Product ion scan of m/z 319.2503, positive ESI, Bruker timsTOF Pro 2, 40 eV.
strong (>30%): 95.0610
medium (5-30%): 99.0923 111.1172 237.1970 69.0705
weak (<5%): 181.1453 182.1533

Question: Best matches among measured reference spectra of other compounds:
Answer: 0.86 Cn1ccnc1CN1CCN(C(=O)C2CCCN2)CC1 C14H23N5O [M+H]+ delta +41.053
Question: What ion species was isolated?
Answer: [M+H]+
Question: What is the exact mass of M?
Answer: 318.2420
Question: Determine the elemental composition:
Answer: C18H30N4O
Question: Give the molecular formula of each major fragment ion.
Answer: 111.1172 C8H15+; 99.0923 C5H11N2+; 95.0610 C5H7N2+
Question: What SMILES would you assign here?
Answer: CCC1CCC(C(=O)N2CCN(Cc3nccn3C)CC2)CC1
